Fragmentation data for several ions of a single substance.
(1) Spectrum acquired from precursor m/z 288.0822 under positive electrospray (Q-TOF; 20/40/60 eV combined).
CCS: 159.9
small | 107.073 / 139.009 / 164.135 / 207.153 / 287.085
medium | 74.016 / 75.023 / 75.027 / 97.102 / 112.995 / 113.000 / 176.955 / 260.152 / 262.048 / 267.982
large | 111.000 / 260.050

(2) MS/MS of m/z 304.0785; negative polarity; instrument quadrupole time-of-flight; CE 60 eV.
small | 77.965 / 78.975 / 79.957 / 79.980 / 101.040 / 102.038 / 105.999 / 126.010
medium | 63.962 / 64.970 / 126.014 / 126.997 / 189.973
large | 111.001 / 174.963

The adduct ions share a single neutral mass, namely 305.0855 from 288.0822 as [M+H-H2O]+; 305.0858 from 304.0785 as [M-H]-.
Q: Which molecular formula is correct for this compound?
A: C13H20ClNO3S
Q: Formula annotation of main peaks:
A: from the [M-H]- precursor, 189.973 C6H5ClNO2S-, 174.963 C6H4ClO2S-, 111.001 C6H4Cl-, 64.970 HO2S-, 63.962 O2S-
Q: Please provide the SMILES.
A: CC(C)(C)C(CCO)NS(=O)(=O)c1cccc(Cl)c1
